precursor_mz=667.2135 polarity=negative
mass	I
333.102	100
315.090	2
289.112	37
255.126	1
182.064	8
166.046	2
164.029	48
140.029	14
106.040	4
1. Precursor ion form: [2M-H]-
2. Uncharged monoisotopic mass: 334.1100
3. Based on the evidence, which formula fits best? C15H18N4O3S
4. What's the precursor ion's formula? C30H35N8O6S2-
5. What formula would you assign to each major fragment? 164.029 C7H6N3S-
6. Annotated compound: 1-[2-(1-methyl-1H-pyrazol-4-yl)-1,3-thiazole-4-amido]cyclohexane-1-carboxylic acid
7. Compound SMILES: Cn1cc(-c2nc(C(=O)NC3(C(=O)O)CCCCC3)cs2)cn1
8. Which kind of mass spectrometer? Bruker timsTOF Pro 2
9. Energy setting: 60 eV
10. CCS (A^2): 243.0
